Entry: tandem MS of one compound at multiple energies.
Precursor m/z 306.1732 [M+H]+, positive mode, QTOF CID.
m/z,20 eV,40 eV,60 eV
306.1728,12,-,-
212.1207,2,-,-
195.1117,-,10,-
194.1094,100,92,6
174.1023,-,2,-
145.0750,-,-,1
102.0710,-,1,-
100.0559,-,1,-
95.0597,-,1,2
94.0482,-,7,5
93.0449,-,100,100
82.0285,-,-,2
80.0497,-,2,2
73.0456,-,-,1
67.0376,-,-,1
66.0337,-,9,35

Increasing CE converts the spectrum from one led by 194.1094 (C10H13FN3+) to one led by 93.0449 (C5H5N2+).
Fragments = 194.1094 C10H13FN3+; 93.0449 C5H5N2+; 66.0337 C4H4N+
Formula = C15H20FN5O
Smiles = CN(Cc1ccon1)CC1CC(F)CN1Cc1cncnc1
